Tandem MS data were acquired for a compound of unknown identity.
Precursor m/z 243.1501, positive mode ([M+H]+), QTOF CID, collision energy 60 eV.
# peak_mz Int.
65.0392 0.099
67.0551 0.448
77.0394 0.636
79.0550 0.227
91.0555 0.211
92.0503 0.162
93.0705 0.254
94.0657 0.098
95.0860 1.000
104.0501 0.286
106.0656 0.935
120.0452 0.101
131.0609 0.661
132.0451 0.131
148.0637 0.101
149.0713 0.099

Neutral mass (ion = [M+H]+): 243.1501 - 1.0073 = 242.1428 Da.
Only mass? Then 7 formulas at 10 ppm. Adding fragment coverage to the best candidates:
C12H19FN2O2 -1.0 ppm, 75%
C13H23O2P -3.1 ppm, 49%
C15H18N2O +3.8 ppm, 96%
C15H18N2O accounts for the largest share of fragment intensity and is selected (+3.8 ppm, RDBE 8).
Assign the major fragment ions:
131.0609 C8H7N2+, loss of C7H12O
106.0656 C7H8N+, loss of C8H11NO
104.0501 C7H6N+, loss of C8H13NO
95.0860 C7H11+, loss of C8H8N2O
93.0705 C7H9+, loss of C8H10N2O
91.0555 C7H7+, loss of C8H12N2O; benzyl/tropylium
79.0550 C6H7+, loss of C9H12N2O
77.0394 C6H5+, loss of C9H14N2O; phenyl
67.0551 C5H7+, loss of C10H12N2O
These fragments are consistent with 6-({bicyclo[2.2.1]heptan-2-yl}amino)-2,3-dihydro-1H-isoindol-1-one, C15H18N2O (O=C1NCc2ccc(NC3CC4CCC3C4)cc21).
